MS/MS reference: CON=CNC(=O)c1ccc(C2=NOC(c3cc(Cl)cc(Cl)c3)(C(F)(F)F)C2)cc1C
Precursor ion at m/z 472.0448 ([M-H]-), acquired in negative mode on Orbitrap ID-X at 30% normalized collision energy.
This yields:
(41.9983, 8) (154.9905, 14) (156.0566, 27) (175.0508, 6) (184.0513, 47) (186.9720, 15) (200.0462, 60) (202.0618, 46) (211.9671, 31) (219.9903, 47) (232.0721, 73) (241.9513, 18) (254.0539, 7) (327.0084, 28) (343.0033, 14) (362.0425, 10) (370.0136, 45) (440.0166, 76) (442.0323, 12) (472.0424, 100)
